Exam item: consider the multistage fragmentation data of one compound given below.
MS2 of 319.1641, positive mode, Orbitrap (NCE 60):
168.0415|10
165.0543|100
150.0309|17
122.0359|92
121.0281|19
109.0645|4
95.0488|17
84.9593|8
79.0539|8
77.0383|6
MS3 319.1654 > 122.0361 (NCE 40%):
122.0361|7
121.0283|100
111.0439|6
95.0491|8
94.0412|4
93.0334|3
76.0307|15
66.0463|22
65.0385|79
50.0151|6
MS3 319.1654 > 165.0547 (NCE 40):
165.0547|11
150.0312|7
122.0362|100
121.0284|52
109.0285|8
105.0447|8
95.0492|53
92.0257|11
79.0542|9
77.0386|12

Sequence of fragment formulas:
C17H23N2O4+ -(C10H17N2O2)-> C7H6O2+
C17H23N2O4+ -(C8H14N2O)-> C9H9O3+
What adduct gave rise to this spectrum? [M+H]+
Identify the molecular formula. C17H22N2O4
Proposed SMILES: COc1cccc(C(=O)N2CCC3(CC2)CNC(=O)C3)c1OC
